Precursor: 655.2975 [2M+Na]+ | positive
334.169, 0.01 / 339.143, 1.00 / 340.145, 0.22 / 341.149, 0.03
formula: C16H20N4O3
precursor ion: C32H40N8NaO6+
fragments: 339.143 C16H20N4NaO3+
instrument: Bruker timsTOF Pro 2
collision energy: 40 eV
ccs: 244.6
